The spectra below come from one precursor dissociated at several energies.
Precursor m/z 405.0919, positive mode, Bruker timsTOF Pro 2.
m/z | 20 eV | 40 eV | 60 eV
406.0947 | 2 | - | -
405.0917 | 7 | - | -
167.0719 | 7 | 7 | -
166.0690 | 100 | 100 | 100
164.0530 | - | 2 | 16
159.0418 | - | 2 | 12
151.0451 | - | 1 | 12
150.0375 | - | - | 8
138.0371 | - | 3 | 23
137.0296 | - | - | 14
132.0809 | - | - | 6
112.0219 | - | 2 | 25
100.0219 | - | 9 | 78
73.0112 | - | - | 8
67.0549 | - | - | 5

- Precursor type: [M+H]+
- Assigned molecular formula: C17H19F3N2O2S2
- Putative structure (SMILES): Cc1csc(C2(NS(=O)(=O)Cc3cccc(C(F)(F)F)c3)CCCC2)n1
- Structure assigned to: N-[1-(4-methyl-1,3-thiazol-2-yl)cyclopentyl]-1-[3-(trifluoromethyl)phenyl]methanesulfonamide
